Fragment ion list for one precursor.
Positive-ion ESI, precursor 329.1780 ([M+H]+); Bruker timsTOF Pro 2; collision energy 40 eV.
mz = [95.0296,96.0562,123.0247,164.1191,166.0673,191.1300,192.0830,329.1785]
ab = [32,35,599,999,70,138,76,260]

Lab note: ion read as [M+H]+, so M = 329.1780 - 1.0073 = 328.1707 Da.
formula_candidates=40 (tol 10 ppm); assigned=C18H21FN4O; error=+2.4 ppm; rdbe=10
What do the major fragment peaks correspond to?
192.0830 C11H11FNO+, loss of C7H11N3
166.0673 C9H9FNO+, loss of C9H13N3
123.0247 C7H4FO+, loss of C11H18N4
96.0562 C4H6N3+, loss of C14H16FNO
95.0296 C6H4F+, loss of C12H18N4O
Solution: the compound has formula C18H21FN4O and SMILES c1cccc(C(=O)N2CCn3c(C4CCCC4)nnc3C2C)c1F.
